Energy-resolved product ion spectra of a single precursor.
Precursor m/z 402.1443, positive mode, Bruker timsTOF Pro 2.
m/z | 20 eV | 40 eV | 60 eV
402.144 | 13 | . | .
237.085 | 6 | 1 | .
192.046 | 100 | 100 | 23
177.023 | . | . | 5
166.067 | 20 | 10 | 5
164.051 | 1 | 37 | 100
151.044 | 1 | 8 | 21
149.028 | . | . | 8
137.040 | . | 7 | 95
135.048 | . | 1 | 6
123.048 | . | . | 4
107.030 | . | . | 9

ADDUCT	[M+H]+
FORMULA	C18H19F4N3O3
SMILES	COc1ccc(F)c2[nH]c(C(=O)NCC3CCN(C(=O)C(F)(F)F)CC3)cc12
